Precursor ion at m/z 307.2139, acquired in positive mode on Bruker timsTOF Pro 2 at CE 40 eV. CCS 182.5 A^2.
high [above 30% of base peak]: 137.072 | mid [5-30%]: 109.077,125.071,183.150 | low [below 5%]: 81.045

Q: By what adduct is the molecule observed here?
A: [M+H]+
Q: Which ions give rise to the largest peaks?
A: 183.150 C10H19N2O+, 137.072 C7H9N2O+, 125.071 C6H9N2O+, 109.077 C6H9N2+
Q: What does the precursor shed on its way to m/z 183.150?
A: C6H8N2O
Q: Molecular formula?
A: C16H26N4O2
Q: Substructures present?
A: amide, tertiary amine, piperazine, imidazole
Q: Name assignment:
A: 1-[4-({5H,6H,8H-imidazo[2,1-c][1,4]oxazin-3-yl}methyl)piperazin-1-yl]-2,2-dimethylpropan-1-one
Q: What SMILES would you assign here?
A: CC(C)(C)C(=O)N1CCN(Cc2cnc3n2CCOC3)CC1
